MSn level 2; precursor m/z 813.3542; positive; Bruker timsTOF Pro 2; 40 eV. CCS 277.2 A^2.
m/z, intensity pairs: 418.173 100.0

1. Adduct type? [2M+Na]+
2. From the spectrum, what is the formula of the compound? C20H24F3N3O2
